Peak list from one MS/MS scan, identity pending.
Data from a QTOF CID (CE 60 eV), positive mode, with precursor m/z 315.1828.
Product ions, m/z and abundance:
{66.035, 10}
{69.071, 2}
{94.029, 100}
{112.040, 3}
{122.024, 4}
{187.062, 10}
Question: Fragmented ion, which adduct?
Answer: [M+H]+
Question: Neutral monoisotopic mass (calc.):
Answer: 314.1743
Question: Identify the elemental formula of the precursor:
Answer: C17H23N4O2+
Question: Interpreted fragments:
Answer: 187.062 C9H7N4O+; 94.029 C5H4NO+; 66.035 C4H4N+
Question: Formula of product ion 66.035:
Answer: C4H4N+
Question: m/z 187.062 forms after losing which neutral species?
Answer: C8H16O
Question: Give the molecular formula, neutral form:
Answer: C17H22N4O2
Question: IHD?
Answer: 9
Question: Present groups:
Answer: amide; pyridine; pyrazole
Question: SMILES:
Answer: CC(C)Oc1cccc(C(=O)Nc2cnn(C(C)C3CC3)c2)n1
